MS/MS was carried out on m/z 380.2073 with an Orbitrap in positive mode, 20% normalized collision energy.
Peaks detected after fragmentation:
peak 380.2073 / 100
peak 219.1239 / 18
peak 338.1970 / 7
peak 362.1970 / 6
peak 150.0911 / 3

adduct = [M+H]+
formula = C21H25N5O2
fragments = 362.1970 C21H24N5O+; 338.1970 C19H24N5O+; 219.1239 C11H15N4O+; 150.0911 C9H12NO+
smiles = C(C)(=O)c1ccc(N2CCN(C(=O)c3cc(N4CCCC4)ncn3)CC2)cc1
